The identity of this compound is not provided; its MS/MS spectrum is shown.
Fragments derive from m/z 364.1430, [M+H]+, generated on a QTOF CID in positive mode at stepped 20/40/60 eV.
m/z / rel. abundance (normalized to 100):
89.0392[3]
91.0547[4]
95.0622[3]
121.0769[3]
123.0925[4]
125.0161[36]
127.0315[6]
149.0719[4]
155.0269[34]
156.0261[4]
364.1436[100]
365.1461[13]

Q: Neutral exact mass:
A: 363.1350
Q: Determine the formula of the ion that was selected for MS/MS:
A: C18H23ClN3O3+
Q: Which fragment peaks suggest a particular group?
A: 125.0161 = chlorobenzyl, 91.0547 = benzyl/tropylium
Q: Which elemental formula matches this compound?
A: C18H22ClN3O3
Q: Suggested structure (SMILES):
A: COc1cccc(Cl)c1CNC(=O)c1c2c(nn1C)C(C)OC(C)C2
